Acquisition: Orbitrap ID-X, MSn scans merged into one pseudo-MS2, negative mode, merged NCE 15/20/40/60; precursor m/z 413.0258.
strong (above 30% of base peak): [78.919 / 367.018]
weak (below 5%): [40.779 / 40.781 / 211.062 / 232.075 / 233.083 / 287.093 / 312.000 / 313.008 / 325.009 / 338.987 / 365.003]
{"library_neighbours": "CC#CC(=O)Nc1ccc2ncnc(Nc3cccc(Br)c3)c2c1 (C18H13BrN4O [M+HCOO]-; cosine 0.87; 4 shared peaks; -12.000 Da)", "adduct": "[M+HCOO]-", "formula": "C17H13BrN4O", "neutral_losses": "CH2O2 (formic acid from the adduct) to 367.018", "class": "Benzodiazines", "np_class": "Alkaloids / Anthranilic acid alkaloids", "smiles": "C=CC(=O)Nc1ccc2ncnc(Nc3cccc(Br)c3)c2c1", "reported_from": "Homo sapiens"}
